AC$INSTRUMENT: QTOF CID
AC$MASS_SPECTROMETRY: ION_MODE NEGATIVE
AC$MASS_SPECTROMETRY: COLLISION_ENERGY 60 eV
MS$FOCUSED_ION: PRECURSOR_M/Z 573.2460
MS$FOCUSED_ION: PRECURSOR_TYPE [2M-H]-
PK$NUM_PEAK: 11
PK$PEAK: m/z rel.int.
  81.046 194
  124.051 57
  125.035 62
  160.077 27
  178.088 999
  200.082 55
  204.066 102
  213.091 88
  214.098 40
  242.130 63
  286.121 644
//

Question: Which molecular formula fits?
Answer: C15H17N3O3
Question: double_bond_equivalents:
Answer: 9
Question: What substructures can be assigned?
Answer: carboxylic acid, amide, benzene ring, imidazole
Question: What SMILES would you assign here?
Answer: Cc1nc(C(=O)Nc2ccc(CC(C)C(=O)O)cc2)c[nH]1
